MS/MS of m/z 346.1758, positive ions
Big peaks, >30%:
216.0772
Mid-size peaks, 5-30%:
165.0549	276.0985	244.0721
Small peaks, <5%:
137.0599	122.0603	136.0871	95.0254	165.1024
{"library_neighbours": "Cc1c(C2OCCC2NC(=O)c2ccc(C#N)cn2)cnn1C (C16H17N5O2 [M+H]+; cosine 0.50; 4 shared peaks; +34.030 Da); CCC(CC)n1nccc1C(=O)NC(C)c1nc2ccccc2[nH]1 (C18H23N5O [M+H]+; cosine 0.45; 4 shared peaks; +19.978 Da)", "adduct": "[M+H]+", "formula": "C18H23N3O4", "fragments": "276.0985 C13H14N3O4+; 216.0772 C11H10N3O2+; 165.0549 C9H9O3+", "smiles": "CCC(CC)n1nccc1C(=O)NC(C(=O)OC)c1cccc(O)c1", "instrument": "Orbitrap ID-X", "collision_energy": "20% (normalized)"}
